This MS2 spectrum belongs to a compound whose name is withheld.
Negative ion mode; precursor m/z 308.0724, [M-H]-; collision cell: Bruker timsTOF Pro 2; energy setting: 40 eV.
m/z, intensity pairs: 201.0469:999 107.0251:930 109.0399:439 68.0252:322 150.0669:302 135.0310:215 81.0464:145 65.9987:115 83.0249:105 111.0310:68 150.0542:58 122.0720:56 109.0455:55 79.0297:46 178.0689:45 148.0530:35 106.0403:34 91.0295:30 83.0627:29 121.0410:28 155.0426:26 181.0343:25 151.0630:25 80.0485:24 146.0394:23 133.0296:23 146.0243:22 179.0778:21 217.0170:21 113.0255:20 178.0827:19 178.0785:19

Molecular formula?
C13H13ClFN5O
Functional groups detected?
amide; secondary amine; benzene ring; pyrrolidine; aryl fluoride; aryl chloride
Proposed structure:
O=C(NC1CNCC1n1ccnn1)c1ccc(F)cc1Cl
